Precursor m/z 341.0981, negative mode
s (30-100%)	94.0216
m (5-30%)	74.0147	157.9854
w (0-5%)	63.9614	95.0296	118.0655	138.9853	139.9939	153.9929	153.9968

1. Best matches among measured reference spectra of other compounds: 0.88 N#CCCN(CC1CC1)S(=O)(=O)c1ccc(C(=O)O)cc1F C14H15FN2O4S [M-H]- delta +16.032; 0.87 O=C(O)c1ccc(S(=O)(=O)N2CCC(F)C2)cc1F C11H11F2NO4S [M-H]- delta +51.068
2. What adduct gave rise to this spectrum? [M-H]-
3. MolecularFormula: C15H19FN2O4S
4. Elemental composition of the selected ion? C15H18FN2O4S-
5. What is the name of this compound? 3-fluoro-4-({7-methyl-1,7-diazaspiro[3.5]nonan-1-yl}sulfonyl)benzoic acid
6. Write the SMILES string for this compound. CN1CCC2(CC1)CCN2S(=O)(=O)c1ccc(C(=O)O)cc1F
7. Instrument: Bruker timsTOF Pro 2
8. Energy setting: 60 eV
9. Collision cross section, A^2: 195.3
